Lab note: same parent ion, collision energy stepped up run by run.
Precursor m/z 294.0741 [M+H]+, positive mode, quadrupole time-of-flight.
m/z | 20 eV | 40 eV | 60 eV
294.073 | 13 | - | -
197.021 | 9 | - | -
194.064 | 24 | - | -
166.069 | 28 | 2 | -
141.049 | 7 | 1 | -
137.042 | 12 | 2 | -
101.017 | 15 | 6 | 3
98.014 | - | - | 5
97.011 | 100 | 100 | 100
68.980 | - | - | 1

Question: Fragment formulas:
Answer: 194.064 C10H12NOS+; 166.069 C9H12NS+; 137.042 C8H9S+; 101.017 C3H5N2S+; 97.011 C5H5S+
Question: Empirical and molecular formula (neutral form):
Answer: C13H15N3OS2
Question: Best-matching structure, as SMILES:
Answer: n1ccsc1NC(=O)CN(Cc1ccsc1)C1CC1
